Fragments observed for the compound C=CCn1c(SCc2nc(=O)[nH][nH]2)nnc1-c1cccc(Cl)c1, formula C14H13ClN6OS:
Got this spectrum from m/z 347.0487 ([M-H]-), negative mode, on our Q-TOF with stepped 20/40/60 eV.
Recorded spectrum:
strong (>30%): 208.982 250.022 [C11H9ClN3S-]
medium (5-30%): 180.976
weak (<5%): 96.020 [C3H2N3O-] 347.049 [C14H12ClN6OS-]
Collision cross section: 176.4
